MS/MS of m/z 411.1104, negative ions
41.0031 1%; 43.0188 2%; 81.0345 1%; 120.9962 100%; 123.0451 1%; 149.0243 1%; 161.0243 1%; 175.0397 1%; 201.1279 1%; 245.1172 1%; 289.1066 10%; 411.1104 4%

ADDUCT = [M-H]-
NEUTRAL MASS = 412.1192
FORMULA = C19H24O8S
FRAGMENTS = 289.1066 C16H17O5-; 120.9962 C3H5O3S-
NP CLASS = Polyketides > Macrolides
SMILES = CC1CCCC(SCC(O)C(=O)O)CC(=O)c2c(O)cc(O)cc2CC(=O)O1
NAME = Sumalarin C
REPORTED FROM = Penicillium sumatraense
INSTRUMENT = Orbitrap ID-X, MSn scans merged into one pseudo-MS2
COLLISION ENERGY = NCE 15/20/40/60 merged
